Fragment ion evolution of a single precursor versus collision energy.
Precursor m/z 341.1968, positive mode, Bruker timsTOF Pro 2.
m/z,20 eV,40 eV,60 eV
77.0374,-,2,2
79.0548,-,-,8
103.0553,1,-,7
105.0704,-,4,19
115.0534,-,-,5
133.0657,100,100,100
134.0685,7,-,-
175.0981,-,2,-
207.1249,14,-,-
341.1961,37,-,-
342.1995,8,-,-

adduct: [M+H]+
fragments: 207.1249 C10H15N4O+; 133.0657 C9H9O+; 105.0704 C8H9+
formula: C19H24N4O2
smiles: COC1CC(c2nc(C3CC3)n[nH]2)N(Cc2ccc3c(c2)CCO3)C1
